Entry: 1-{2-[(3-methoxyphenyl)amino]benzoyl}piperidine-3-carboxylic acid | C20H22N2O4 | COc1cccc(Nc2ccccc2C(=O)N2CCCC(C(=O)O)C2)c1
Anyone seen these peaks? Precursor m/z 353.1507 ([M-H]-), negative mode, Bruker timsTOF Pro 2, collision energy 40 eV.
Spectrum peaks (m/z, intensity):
{[99.0442]=2 | [181.0537]=3 | [182.0608]=47 | [183.0688]=100 | [198.0925]=53 | [210.0552]=2 | [223.0878]=25 | [241.0981]=30 | [253.0978]=10 | [293.1288]=5 | [294.1358]=3 | [309.1603]=34}
